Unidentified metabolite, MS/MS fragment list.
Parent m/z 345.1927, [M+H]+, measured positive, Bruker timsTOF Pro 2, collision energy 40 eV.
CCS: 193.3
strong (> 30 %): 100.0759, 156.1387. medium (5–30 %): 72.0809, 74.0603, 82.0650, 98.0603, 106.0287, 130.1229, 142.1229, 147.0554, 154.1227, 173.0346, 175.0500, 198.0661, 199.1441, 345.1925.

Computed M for [M+H]+: 345.1927 - 1.0073 = 344.1854
The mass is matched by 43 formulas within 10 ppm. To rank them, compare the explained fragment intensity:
C18H24N4O3 +1.7 ppm, 100%
C11H24N10OS -0.3 ppm, 94%
C12H25N8O2P +4.7 ppm, 87%
C18H24N4O3 accounts for the largest share of fragment intensity and is selected (+1.7 ppm, RDBE 9).
Peak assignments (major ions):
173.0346 C9H5N2O2+, loss of C9H20N2O
156.1387 C9H18NO+, loss of C9H7N3O2
147.0554 C8H7N2O+, loss of C10H18N2O2
130.1229 C7H16NO+, loss of C11H9N3O2
100.0759 C5H10NO+, loss of C13H15N3O2; methylene-morpholinium
The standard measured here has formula C18H24N4O3 and structure CC(C)CN1CCOC(CNC(=O)c2cc(-c3cccnc3)on2)C1.
